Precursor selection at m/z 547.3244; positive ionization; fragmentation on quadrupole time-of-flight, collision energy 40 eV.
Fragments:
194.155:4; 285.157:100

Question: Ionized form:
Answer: [2M+Na]+
Question: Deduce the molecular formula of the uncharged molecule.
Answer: C15H22N2O2
Question: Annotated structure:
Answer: O=C(c1ccon1)N1CCCC2(CCCCCC2)C1
